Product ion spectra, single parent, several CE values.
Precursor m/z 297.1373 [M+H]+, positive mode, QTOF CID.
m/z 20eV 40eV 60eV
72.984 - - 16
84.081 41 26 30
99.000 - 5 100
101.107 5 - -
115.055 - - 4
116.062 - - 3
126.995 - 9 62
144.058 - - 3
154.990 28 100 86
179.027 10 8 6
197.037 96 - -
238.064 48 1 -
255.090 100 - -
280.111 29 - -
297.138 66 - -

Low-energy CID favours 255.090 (C12H16ClN2O2+), whereas high-energy CID favours 99.000 (C5H4Cl+).
{"fragments": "280.111 C15H19ClNO2+, 255.090 C12H16ClN2O2+, 238.064 C12H13ClNO2+, 197.037 C10H10ClO2+, 154.990 C7H4ClO2+, 126.995 C6H4ClO+, 99.000 C5H4Cl+, 84.081 C5H10N+", "formula": "C15H21ClN2O2", "smiles": "C1CCN(C(=O)c2cc(Cl)ccc2OC(C)C)CC1N"}
